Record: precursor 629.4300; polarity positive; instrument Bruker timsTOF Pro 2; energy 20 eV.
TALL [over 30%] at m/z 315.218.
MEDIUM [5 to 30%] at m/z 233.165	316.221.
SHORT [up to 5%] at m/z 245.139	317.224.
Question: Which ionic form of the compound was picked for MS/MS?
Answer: [2M+H]+
Question: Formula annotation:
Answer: C18H26N4O
Question: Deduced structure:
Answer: c1ccc(C(=O)NCc2cnn(C)c2)c(C)c1NC(C)C(C)C
